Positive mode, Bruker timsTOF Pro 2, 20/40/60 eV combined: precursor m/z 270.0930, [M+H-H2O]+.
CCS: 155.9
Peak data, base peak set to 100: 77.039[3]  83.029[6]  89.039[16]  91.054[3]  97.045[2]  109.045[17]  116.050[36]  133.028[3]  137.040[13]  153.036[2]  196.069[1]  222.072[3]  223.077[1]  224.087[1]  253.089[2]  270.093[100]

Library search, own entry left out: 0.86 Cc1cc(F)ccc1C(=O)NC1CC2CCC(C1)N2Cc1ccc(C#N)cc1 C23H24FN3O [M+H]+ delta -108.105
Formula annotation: C16H14FNO3
Q: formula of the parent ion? C16H13FNO2+
Main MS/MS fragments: 137.040 C8H6FO+, 116.050 C8H6N+, 109.045 C7H6F+, 91.054 C7H7+, 89.039 C7H5+
Best-matching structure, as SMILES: N#Cc1ccccc1COc1c(CO)cc(F)cc1CO
Name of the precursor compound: 2-{[4-fluoro-2,6-bis(hydroxymethyl)phenoxy]methyl}benzonitrile
